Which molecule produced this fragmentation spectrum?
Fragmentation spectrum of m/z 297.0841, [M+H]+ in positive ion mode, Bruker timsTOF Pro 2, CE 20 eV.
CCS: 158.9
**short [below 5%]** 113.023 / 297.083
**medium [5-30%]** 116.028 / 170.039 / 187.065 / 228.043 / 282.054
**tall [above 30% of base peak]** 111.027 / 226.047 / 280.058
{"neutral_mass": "296.0766", "precursor_ion": "C12H17N4OS2+", "fragments": "280.058 C12H14N3OS2+; 226.047 C9H12N3S2+; 187.065 C6H11N4OS+; 170.039 C6H8N3OS+; 116.028 C3H6N3S+; 111.027 C6H7S+", "neutral_losses": "H3N (ammonia) to 280.058", "formula": "C12H16N4OS2", "rdbe": "7", "groups": "amide; thioether; thiophene", "name": "3-({5-methyl-4-[2-(thiophen-2-yl)ethyl]-4H-1,2,4-triazol-3-yl}sulfanyl)propanamide", "smiles": "n1nc(C)n(CCc2cccs2)c1SCCC(N)=O"}
